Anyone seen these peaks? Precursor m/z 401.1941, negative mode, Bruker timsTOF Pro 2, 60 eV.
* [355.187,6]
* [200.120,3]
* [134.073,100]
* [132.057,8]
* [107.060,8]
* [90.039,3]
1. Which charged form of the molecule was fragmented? [M+HCOO]-
2. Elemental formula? C18H24N6O2
3. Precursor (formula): C19H25N6O4-
4. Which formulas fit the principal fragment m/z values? 134.073 C7H8N3-, 132.057 C7H6N3-, 107.060 C6H7N2-
5. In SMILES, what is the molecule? OC1CC(c2nnc3n2CCOC3)CC1CNc1ncnc2c1CCC2
